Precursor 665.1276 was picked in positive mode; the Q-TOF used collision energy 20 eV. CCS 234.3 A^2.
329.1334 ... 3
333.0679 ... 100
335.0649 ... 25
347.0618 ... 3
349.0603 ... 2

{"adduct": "[2M+H]+", "formula": "C13H17ClN2O4S", "precursor_ion": "C26H35Cl2N4O8S2+", "rdbe": "6"}
